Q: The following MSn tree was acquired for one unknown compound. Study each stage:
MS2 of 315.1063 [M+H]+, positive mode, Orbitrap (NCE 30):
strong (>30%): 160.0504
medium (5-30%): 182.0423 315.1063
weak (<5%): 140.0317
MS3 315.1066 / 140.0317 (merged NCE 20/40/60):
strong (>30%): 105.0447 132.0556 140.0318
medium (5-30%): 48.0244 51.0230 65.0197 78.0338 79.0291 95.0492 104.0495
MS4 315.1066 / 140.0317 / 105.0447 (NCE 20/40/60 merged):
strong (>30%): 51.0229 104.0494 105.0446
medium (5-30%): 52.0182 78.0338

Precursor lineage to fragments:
C13H14F3N4O2+, minus C9H9N3O gives C4H5F3NO+
1. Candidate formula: C13H13F3N4O2
2. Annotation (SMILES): Nc1ccn2ncc(C(=O)N3CCOC(C(F)(F)F)C3)c2c1
